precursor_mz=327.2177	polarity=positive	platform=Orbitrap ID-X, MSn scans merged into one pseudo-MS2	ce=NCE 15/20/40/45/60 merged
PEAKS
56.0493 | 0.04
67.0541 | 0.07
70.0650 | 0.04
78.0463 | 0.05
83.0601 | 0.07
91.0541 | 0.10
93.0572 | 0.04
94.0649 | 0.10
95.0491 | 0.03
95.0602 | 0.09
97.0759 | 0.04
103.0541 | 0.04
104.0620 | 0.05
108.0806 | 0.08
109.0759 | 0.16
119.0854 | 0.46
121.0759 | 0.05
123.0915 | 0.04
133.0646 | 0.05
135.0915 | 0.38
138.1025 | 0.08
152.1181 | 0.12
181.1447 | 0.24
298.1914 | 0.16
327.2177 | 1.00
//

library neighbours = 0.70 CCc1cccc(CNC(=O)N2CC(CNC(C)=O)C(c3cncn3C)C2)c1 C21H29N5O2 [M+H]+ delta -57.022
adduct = [M+H]+
neutral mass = 326.2107
candidate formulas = C9H24F2N10O (+0.5 ppm), C19H34S2 (+0.7 ppm), C19H26N4O (-0.7 ppm), C11H30N6O3S (+1.3 ppm), C16H27FN4O2 (-4.2 ppm); 11 CHNOPSFCl formulas within 5 ppm
formula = C19H26N4O
fragments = 298.1914 C18H24N3O+; 181.1447 C9H17N4+; 135.0915 C8H11N2+; 119.0854 C9H11+; 109.0759 C6H9N2+
smiles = CCc1cccc(CC(=O)NCC2CNCC2c2cncn2C)c1
name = rac-2-(3-ethylphenyl)-N-{[(3R,4R)-4-(1-methyl-1H-imidazol-5-yl)pyrrolidin-3-yl]methyl}acetamide
